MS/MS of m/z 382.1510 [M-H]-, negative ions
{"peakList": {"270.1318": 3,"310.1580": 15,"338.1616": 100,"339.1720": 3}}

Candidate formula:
C19H21N5O4
What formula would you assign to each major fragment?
338.1616 C18H20N5O2-
Total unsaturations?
12
Identify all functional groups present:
carboxylic acid, amide, lactam, benzene ring, piperidine
Connectivity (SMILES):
O=C(O)c1cn(C2CCCN(C(=O)c3ccc(N4CCCC4=O)cc3)C2)nn1
Instrument:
Bruker timsTOF Pro 2
Energy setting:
20 eV
Collision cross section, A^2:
200.3
